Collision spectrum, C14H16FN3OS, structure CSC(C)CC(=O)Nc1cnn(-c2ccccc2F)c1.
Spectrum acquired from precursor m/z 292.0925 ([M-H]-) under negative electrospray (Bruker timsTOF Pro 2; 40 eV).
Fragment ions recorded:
> 30 %: [120.025 / 148.044 / 149.053 / 159.035 [C9H4FN2-] / 175.032 / 182.036 [C10H4N3O-]]
5–30 %: [95.031 [C6H4F-] / 147.036 / 160.059 / 174.072 / 176.063 [C9H7FN3-]]
≤ 5 %: [100.018 / 145.052 / 202.041 / 244.086 [C13H11FN3O-]]
CCS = 172.4
